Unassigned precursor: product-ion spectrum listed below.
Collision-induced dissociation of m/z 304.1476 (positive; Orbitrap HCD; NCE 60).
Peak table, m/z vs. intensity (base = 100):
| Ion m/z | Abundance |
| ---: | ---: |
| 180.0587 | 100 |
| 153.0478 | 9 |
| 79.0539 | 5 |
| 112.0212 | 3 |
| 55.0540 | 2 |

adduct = [M+H]+
formula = C16H21N3OS
smiles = C1CCCC1CCC(=O)Nc1nc2nc(C)cc(C)c2s1
